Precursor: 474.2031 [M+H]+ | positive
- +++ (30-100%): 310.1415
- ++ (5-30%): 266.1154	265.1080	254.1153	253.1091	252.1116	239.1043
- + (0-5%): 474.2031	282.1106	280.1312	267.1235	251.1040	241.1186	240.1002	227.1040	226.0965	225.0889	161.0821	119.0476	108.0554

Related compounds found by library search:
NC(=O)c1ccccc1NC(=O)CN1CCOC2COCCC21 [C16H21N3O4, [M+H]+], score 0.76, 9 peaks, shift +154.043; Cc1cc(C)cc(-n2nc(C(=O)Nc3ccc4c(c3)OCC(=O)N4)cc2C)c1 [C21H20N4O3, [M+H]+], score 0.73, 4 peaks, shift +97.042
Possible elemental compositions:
C20H27N9O3S (+0.1 ppm), C21H33Cl2N5O3 (-0.5 ppm), C30H26F3NO (-1.7 ppm), C15H33ClF4N5O3P (+2.7 ppm); 106 CHNOPSFCl formulas within 5 ppm
Elemental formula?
C20H27N9O3S
State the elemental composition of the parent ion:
C20H28N9O3S+
Can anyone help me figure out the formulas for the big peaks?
310.1415 C15H16N7O+; 282.1106 C13H12N7O+; 280.1312 C14H14N7+; 266.1154 C13H12N7+; 254.1153 C12H12N7+; 253.1091 C14H13N4O+; 225.0889 C11H9N6+
Equivalents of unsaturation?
12
Which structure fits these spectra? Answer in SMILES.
CS(=O)(=O)N1CCN(Cc2cn3cc(-c4cnc(N)nc4)nc(N4CCOCC4)c3n2)CC1
Instrument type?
Orbitrap ID-X
CE:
stepped or merged NCE 20/30/60
